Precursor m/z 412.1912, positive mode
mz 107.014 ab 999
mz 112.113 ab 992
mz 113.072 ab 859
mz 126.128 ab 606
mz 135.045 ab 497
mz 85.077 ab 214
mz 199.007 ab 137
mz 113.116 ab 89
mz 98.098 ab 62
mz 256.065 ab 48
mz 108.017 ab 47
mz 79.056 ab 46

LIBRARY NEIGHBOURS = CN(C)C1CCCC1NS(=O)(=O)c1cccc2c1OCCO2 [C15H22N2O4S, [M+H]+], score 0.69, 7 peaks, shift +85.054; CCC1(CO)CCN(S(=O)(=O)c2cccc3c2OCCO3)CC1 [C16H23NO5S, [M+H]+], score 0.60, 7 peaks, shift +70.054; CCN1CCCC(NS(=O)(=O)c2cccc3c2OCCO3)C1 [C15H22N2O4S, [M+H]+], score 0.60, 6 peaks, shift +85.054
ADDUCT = [M+H]+
CANDIDATE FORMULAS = C24H26FNO4 (-1.6 ppm), C19H29N3O5S (+2.8 ppm), C23H29N3S2 (+8.8 ppm); 105 CHNOPSFCl formulas within 10 ppm
FORMULA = C19H29N3O5S
FRAGMENTS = 113.072 C5H9N2O+, 112.113 C7H14N+, 107.014 C6H3O2+
SMILES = CNC(=O)CN(CCN(C)C1CCCC1)S(=O)(=O)c1cccc2c1OCCO2
INSTRUMENT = Bruker timsTOF Pro 2
COLLISION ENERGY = 60 eV
CCS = 194.0
